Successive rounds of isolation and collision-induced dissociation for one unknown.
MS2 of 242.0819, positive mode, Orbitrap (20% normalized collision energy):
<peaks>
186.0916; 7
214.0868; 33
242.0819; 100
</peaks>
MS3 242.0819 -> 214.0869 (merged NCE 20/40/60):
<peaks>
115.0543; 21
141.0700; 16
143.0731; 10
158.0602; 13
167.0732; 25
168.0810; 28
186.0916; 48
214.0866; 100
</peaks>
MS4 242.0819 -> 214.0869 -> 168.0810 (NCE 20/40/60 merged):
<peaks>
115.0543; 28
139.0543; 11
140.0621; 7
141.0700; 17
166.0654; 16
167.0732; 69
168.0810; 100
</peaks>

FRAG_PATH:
C14H12NO3+ -(CO)-> C13H12NO2+ -(CH2O2)-> C12H10N+
adduct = [M+H]+
formula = C14H11NO3
smiles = CC1(C)C(=O)NC2=C1C(=O)C(=O)c1ccccc12
